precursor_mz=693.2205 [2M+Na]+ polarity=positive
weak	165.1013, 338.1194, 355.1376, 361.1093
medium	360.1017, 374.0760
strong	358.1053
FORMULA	C15H18ClN5O2
SMILES	COCc1n[nH]c(C2CCCCN2C(=O)c2ccncc2Cl)n1
INSTRUMENT	Bruker timsTOF Pro 2
COLLISION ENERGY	20 eV
CCS	248.6
